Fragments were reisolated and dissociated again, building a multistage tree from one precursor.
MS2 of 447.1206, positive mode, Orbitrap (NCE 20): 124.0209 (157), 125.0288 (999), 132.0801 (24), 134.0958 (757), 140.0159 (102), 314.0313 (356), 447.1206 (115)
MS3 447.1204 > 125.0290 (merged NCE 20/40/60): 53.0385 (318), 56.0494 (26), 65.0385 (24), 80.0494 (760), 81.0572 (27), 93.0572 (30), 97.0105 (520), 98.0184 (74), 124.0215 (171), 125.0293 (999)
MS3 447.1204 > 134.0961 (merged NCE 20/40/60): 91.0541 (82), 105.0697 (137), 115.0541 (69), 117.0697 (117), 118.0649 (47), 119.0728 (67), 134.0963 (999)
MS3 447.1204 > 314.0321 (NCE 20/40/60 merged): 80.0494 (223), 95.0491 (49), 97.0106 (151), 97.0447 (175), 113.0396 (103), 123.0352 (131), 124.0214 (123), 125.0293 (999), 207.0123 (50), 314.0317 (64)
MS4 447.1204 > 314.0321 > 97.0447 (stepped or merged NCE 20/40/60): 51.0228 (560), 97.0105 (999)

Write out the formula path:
C22H24FN2O3S2+ -(C16H17FNO3S)-> C6H7NS+
C22H24FN2O3S2+ -(C13H12FNO3S2)-> C9H12N+
C22H24FN2O3S2+ -(C9H11N)-> C13H13FNO3S2+ -(C7H7NO3S2)-> C6H6F+
How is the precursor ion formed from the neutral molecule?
[M+H]+
Proposed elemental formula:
C22H23FN2O3S2
2D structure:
COc1ccc(F)cc1S(=O)(=O)NCC(c1cccs1)N1CCc2ccccc2C1
